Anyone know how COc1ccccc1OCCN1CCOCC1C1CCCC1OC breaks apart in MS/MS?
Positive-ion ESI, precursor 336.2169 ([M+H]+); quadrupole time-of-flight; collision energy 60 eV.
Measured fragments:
strong (>30%): 77.0402 84.0819 85.0533 86.0613 91.0553 95.0499 112.0766 121.0292
Collision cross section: 176.1
